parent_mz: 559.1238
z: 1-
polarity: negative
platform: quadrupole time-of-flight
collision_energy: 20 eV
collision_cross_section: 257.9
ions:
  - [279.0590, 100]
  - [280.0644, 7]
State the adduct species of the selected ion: [2M-H]-
Monoisotopic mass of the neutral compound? 280.0659
Empirical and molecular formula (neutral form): C13H10F2N2O3
Interpreted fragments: 279.0590 C13H9F2N2O3-
